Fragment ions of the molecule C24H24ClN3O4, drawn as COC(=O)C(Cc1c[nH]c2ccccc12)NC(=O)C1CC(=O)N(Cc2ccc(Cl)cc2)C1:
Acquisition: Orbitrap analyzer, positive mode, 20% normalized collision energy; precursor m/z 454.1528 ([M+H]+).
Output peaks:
major [> 30 %] at m/z 125.015 [C7H6Cl+] 254.073 394.132 [C22H21ClN3O2+] 326.094.
moderate [5–30 %] at m/z 454.153 [C24H25ClN3O4+] 202.086 [C12H12NO2+] 422.127 [C23H21ClN3O3+] 130.065 [C9H8N+] 301.118 [C16H17N2O4+] 154.041 [C8H9ClN+] 266.073 294.068 393.100 [C22H18ClN2O3+].
minor [≤ 5 %] at m/z 269.092 [C15H13N2O3+] 365.106 [C21H18ClN2O2+] 425.127 [C23H22ClN2O4+].
